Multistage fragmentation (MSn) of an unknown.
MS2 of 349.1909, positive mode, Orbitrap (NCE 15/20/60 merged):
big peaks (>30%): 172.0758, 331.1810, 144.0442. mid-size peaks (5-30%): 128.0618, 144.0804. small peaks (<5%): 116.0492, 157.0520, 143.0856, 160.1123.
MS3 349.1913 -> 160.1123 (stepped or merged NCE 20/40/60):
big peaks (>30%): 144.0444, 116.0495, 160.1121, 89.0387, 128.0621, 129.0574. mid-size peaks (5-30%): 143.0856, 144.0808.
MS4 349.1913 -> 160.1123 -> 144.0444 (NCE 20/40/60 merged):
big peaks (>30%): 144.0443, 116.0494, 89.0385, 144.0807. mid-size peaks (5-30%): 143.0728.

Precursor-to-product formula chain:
C22H25N2O2+ -(C11H11NO2)-> C11H14N+
Question: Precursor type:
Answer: [M+H]+
Question: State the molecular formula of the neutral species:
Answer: C22H24N2O2
Question: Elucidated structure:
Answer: CCn1cc(C(=O)NCC2(C(O)c3ccccc3)CC2)c2ccccc21
